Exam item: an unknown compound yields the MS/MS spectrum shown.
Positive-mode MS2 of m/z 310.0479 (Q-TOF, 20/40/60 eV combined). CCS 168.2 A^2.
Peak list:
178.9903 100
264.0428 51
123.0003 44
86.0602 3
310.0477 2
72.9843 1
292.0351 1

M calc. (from [M+H]+): 310.0479 - 1.0073 = 309.0406 Da
formula_candidates=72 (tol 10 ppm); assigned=C14H12ClNO5; error=+0.7 ppm; rdbe=9
Fragment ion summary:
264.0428 C13H11ClNO3+, loss of formic acid (or H2O + CO) (CH2O2)
178.9903 C9H4ClO2+, loss of C5H9NO3
123.0003 C7H4Cl+, loss of C7H9NO5
86.0602 C4H8NO+, loss of C10H5ClO4
Match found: C14H12ClNO5 / C(=O)(O)C1COCCN1C(=O)c1cc2cc(Cl)ccc2o1
